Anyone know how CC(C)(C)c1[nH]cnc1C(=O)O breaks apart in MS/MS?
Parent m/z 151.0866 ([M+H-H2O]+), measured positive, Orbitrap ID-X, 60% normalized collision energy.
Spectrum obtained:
{"mz": [40.018, 57.070, 67.029, 68.013, 68.036, 80.049, 81.057, 93.044, 95.024, 107.060, 108.068], "intensity": [0.07, 0.14, 0.13, 0.18, 0.12, 0.17, 0.10, 1.00, 0.10, 0.10, 0.39], "ann": ["", "C4H9+", "C3H3N2+", "", "C3H4N2+", "", "", "C5H5N2+", "C4H3N2O+", "C6H7N2+", "C6H8N2+"]}
